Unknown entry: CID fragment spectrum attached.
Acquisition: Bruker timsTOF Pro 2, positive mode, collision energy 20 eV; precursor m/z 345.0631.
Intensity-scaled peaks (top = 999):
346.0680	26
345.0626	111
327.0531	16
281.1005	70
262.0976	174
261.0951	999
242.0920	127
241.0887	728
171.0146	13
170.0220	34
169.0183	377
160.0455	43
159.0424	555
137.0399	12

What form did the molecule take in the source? [M+H]+
Formula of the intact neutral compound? C13H11F3N4O2S
Canonical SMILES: Cc1n[nH]c(NS(=O)(=O)Cc2ccccc2C(F)(F)F)c1C#N
